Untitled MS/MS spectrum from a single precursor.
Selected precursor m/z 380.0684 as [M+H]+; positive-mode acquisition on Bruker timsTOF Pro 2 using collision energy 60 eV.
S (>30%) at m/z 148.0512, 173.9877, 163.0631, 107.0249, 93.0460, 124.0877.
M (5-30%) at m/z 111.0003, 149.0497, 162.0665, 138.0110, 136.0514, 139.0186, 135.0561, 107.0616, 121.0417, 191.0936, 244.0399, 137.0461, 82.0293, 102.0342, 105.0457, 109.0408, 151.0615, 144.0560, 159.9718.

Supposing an [M+H]+ ion, M works out to 380.0684 - 1.0073 = 379.0611 Da.
10 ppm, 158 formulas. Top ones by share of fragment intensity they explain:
C14H13F4N3O3S -0.7 ppm, 100%
C13H14N7O3PS -1.4 ppm, 100%
C14H14ClN7O2S -1.8 ppm, 100%
C16H15Cl2N5O2 +2.2 ppm, 100%
Tied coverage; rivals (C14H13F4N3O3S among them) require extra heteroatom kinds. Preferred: C16H15Cl2N5O2, +2.2 ppm, RDBE 11.
Identify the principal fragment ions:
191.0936 C9H11N4O+, loss of C7H5Cl2NO
173.9877 C7H6Cl2N+, loss of C9H10N4O2
162.0665 C8H8N3O+, loss of C8H8Cl2N2O
148.0512 C7H6N3O+, loss of C9H10Cl2N2O
138.0110 C7H5ClN+, loss of C9H11ClN4O2
136.0514 C6H6N3O+, loss of C10H10Cl2N2O
111.0003 C6H4Cl+, loss of C10H12ClN5O2
Bond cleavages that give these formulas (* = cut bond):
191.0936 *CN(CC)c1ncnc2onc(C)c12
136.0514 *c1ncnc2onc(C)c12
The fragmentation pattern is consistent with CCN(CC(=O)Nc1c(Cl)cccc1Cl)c1ncnc2onc(C)c12, formula C16H15Cl2N5O2.
